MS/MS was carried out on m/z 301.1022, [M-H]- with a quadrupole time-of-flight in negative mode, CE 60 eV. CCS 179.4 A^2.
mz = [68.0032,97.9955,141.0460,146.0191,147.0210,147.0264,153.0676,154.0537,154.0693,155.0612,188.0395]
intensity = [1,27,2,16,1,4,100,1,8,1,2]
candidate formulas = C8H20ClFN6OS (+1.0 ppm), C16H18N2O2S (+1.9 ppm), C10H20F2N2O4S (-5.7 ppm); 48 CHNOPSFCl formulas within 10 ppm
formula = C16H18N2O2S
name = N-(4-benzyl-1,3-thiazol-2-yl)oxane-4-carboxamide
smiles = O=C(Nc1nc(Cc2ccccc2)cs1)C1CCOCC1
